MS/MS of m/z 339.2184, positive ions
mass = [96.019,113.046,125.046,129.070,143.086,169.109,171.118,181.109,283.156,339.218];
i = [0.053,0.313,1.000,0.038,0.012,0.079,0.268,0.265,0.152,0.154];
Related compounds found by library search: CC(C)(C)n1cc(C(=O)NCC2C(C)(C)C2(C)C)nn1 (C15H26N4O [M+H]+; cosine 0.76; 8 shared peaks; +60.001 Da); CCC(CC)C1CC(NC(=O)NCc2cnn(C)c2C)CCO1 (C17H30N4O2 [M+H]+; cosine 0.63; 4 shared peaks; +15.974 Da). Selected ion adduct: [M+H]+. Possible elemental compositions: C20H26N4O (+1.4 ppm), C12H30N6O3S (+3.3 ppm), C16H34O5S (-4.6 ppm), C13H23FN10 (+5.9 ppm), C17H32F2O2S (+6.0 ppm); 26 CHNOPSFCl formulas within 10 ppm. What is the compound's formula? C20H26N4O. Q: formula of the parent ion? C20H27N4O+. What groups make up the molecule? amide; benzene ring. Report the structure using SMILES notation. C1CCC2(C1)CN(C(=O)c1ncn(C(C)(C)C)n1)C2c1ccccc1. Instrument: Bruker timsTOF Pro 2. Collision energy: 20 eV. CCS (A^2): 187.4.
